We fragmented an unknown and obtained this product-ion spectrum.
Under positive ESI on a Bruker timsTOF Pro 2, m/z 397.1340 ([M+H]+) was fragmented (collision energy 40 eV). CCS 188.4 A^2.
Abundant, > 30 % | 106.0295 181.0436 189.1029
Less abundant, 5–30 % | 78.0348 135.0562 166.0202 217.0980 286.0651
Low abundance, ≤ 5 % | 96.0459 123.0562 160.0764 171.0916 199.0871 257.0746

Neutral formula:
C20H20N4O3S
Deduced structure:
COc1cccc2sc(NC(=O)C3CCN(C(=O)c4ccccn4)CC3)nc12
